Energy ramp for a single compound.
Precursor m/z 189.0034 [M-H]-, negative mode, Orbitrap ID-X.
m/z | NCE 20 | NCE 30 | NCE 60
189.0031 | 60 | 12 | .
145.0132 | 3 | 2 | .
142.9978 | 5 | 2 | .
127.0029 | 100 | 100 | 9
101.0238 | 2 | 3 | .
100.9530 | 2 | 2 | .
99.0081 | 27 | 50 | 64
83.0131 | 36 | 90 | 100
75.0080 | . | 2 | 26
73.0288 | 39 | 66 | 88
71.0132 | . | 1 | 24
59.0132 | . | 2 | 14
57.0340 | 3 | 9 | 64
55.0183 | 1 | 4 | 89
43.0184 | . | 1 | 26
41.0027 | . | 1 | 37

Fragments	127.0029 C5H3O4-, 71.0132 C3H3O2-, 59.0132 C2H3O2-, 57.0340 C3H5O-, 55.0183 C3H3O-, 43.0184 C2H3O-, 41.0027 C2HO-
Formula	C6H6O7
Smiles	O=C1CC(O)(C(=O)O)C(C(=O)O)O1
Name	Garcinia lactone
